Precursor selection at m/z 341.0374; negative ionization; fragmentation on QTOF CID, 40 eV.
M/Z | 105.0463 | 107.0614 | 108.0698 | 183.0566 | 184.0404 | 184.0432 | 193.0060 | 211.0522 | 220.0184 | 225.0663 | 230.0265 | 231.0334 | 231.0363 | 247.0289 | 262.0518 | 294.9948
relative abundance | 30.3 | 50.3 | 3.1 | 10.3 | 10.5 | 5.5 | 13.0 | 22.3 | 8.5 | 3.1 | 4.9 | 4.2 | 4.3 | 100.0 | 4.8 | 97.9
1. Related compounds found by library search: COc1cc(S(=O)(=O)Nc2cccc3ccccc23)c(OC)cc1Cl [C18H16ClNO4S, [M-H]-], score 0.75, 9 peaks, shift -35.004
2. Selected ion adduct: [M-H]-
3. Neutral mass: 342.0441
4. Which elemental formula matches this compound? C14H15ClN2O4S
5. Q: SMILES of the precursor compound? COc1cc(S(=O)(=O)Nc2cc(C)ccn2)c(OC)cc1Cl
